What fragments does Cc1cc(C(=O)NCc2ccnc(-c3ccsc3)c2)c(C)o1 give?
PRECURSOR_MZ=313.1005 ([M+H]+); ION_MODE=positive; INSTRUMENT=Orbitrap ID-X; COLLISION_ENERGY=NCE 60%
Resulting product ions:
43.0179 44
53.0385 44
81.0334 125
123.0439 999
162.0371 161
175.0451 144
189.0480 283
217.0431 67
